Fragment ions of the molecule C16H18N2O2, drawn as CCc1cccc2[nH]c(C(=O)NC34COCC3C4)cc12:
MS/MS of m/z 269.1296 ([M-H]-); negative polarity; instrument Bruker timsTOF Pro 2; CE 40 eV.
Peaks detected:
+++ (over 30%)	144.0820 [C10H10N-] / 143.0743 [C10H9N-] / 129.0587 [C9H7N-]
++ (5 to 30%)	226.0757 [C13H10N2O2-] / 187.0871 [C11H11N2O-] / 171.0678 [C11H9NO-] / 169.0772 [C11H9N2-]
+ (up to 5%)	228.0911 [C13H12N2O2-] / 213.1025 [C13H13N2O-] / 172.0767 [C11H10NO-] / 142.0658 [C10H8N-]
Ion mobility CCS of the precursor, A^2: 170.9
